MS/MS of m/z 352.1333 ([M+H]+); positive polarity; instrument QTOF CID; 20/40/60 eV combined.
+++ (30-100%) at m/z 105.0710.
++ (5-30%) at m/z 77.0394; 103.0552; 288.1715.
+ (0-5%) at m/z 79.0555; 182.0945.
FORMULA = C16H21N3O4S
SMILES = Cc1cccc(CS(=O)(=O)N2CC(C)OC(c3nc(C)no3)C2)c1
